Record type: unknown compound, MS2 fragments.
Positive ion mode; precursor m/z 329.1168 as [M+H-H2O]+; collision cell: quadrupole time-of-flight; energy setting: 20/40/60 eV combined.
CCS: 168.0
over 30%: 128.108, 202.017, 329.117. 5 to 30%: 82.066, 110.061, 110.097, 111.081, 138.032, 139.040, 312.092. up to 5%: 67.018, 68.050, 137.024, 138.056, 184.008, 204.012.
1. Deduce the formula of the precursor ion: C14H21N2O5S+
2. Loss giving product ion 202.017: C7H13NO
3. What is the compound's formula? C14H22N2O6S
4. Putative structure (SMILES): Cc1oc(C)c(S(N)(=O)=O)c1C(=O)NCCC1(O)CCCOC1
